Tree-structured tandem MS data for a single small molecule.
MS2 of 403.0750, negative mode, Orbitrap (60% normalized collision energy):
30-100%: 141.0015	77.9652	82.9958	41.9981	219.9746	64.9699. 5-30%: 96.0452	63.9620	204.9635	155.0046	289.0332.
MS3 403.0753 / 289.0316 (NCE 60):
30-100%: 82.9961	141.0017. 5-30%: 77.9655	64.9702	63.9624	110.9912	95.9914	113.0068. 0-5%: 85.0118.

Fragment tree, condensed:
C14H19N4O6S2-, minus C4H6N2O2 gives C10H13N2O4S2-
adduct: [M-H]-
formula: C14H20N4O6S2
smiles: COC(=O)c1csc(S(=O)(=O)N2CCN(C(C)C(=O)NC(N)=O)CC2)c1
